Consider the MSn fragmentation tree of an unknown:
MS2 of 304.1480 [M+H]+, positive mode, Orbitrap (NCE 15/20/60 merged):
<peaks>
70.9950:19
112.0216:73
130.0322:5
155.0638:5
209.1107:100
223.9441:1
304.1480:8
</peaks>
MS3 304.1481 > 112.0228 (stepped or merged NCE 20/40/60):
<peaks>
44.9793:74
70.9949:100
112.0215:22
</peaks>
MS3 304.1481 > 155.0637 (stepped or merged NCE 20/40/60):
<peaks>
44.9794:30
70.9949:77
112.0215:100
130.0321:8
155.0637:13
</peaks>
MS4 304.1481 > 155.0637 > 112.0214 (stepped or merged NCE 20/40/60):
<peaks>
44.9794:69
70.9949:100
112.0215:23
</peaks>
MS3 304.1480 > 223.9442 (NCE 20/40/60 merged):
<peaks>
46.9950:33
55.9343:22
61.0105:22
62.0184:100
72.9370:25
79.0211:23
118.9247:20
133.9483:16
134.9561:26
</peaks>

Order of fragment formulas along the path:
C16H22N3OS+ -(C9H11NO)-> C7H11N2S+ -(C2H5N)-> C5H6NS+
Formula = C16H21N3OS
Smiles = Cc1nc(CN2CCCC(COc3ccncc3)C2)cs1
